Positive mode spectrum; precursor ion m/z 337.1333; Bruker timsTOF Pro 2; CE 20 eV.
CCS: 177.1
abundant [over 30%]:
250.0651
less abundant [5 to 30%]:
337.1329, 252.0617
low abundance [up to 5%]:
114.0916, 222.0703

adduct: [M+H]+
formula: C15H20N4O3S
fragments: 250.0651 C11H12N3O2S+, 114.0916 C6H12NO+
neutral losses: C4H9NO (morpholine) to 250.0651
smiles: CCn1c(SC(C)C(=O)N2CCOCC2)nnc1-c1ccco1
